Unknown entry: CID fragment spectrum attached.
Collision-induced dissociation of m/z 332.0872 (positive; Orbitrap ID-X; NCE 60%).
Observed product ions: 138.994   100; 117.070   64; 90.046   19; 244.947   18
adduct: [M+H]+
precursor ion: C18H19ClNOS+
fragments: 138.994 C7H4ClO+; 117.070 C9H9+; 90.046 C7H6+
formula: C18H18ClNOS
rdbe: 10
smiles: O=C(c1ccccc1Cl)N1CCSC(c2ccccc2)CC1
